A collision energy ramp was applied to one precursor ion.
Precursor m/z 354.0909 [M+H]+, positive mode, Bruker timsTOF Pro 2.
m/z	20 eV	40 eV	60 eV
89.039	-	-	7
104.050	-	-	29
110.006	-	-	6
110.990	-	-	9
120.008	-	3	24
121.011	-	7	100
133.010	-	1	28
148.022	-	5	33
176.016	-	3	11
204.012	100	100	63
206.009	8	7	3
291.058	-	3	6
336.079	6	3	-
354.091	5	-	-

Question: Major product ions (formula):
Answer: 204.012 C10H6NO2S+; 176.016 C9H6NOS+; 148.022 C8H6NS+; 120.008 C6H2NO2+; 104.050 C7H6N+
Question: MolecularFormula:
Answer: C18H15N3O3S
Question: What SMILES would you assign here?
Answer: NC(=O)Cc1ccc(NC(=O)c2ccc(-c3cccs3)[nH]c2=O)cc1
